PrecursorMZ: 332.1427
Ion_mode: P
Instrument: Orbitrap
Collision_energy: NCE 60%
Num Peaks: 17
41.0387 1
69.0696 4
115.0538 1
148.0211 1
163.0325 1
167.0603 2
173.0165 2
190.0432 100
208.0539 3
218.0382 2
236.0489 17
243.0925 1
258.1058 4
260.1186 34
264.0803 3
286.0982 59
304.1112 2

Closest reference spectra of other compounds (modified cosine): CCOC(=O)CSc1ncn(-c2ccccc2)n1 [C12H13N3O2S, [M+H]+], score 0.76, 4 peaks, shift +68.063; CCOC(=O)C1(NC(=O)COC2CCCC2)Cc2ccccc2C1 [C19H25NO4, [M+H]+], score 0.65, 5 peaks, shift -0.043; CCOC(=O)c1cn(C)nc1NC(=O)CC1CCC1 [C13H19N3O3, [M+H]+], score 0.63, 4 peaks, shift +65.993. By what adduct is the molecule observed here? [M+H]+. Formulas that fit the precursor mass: C17H21N3O2S (-0.1 ppm), C11H20F3N3O5 (-0.2 ppm), C17H18F5N (-1.6 ppm); 25 CHNOPSFCl formulas within 5 ppm. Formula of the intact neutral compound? C17H21N3O2S. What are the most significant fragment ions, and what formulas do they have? 264.0803 C12H14N3O2S+; 258.1058 C14H16N3S+; 236.0489 C10H10N3O2S+; 190.0432 C9H8N3S+; 69.0696 C5H9+. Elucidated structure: CCOC(=O)C1CCc2sc3ncnc(NC4CCCC4)c3c21.
